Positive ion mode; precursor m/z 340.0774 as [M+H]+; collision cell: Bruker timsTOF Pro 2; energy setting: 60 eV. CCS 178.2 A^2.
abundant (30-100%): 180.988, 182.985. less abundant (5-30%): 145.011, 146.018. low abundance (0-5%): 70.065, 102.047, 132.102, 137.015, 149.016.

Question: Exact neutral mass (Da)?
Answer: 339.0696
Question: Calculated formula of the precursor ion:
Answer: C16H19ClNO3S+
Question: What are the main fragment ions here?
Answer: 180.988 C9H6ClS+; 146.018 C9H6S+; 145.011 C9H5S+
Question: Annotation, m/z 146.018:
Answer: C9H6S+
Question: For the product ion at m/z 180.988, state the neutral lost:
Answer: C7H13NO3
Question: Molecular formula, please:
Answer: C16H18ClNO3S
Question: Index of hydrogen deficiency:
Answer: 8
Question: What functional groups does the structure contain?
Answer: amide; alcohol; benzene ring; morpholine; thiophene; aryl chloride
Question: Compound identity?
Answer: 2-(5-chloro-1-benzothiophen-3-yl)-1-[2-(hydroxymethyl)-5-methylmorpholin-4-yl]ethan-1-one
Question: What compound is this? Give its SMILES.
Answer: C1(C)COC(CO)CN1C(=O)Cc1csc2ccc(Cl)cc12
